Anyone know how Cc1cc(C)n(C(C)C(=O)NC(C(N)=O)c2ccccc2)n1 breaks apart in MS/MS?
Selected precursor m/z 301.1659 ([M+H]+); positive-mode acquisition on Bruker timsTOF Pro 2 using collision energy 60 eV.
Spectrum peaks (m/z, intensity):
[
123.092; 100 (C7H11N2+)
82.065; 12
106.066; 8 (C7H8N+)
80.050; 8 (C5H6N+)
67.042; 8
97.076; 7 (C5H9N2+)
79.055; 7 (C6H7+)
95.061; 6 (C5H7N2+)
105.070; 5
108.068; 3 (C6H8N2+)
117.058; 3 (C8H7N+)
77.039; 3 (C6H5+)
132.081; 3 (C9H10N+)
83.061; 2 (C4H7N2+)
]
